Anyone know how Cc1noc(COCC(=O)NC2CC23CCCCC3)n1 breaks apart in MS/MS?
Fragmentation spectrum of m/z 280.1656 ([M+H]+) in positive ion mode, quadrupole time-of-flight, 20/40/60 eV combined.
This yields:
Large [>30%] | 97.0401 [C4H5N2O+] 109.1016 [C8H13+] 127.0508 [C5H7N2O2+] 155.0458 [C6H7N2O3+] 172.0723 [C6H10N3O3+]
Medium [5-30%] | 81.0705 [C6H9+] 126.1283 [C8H16N+]
Small [<5%] | 79.0549 [C6H7+]
Ion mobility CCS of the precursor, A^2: 169.0
